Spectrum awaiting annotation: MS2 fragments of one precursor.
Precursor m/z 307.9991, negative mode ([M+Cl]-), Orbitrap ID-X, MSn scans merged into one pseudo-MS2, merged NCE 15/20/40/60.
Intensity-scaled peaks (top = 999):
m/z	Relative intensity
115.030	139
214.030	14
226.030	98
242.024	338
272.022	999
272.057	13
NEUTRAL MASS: 273.0305
FRAGMENTS: 272.022 C13H7ClN3O2-, 242.024 C13H7ClN2O-, 226.030 C13H7ClN2-, 115.030 C7H3N2-
NEUTRAL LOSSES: ClH (hydrogen chloride) to 272.022
FORMULA: C13H8ClN3O2
GROUPS: nitro; benzene ring; imidazole; aryl chloride
SMILES: O=[N+]([O-])c1ccc2nc(-c3ccc(Cl)cc3)[nH]c2c1
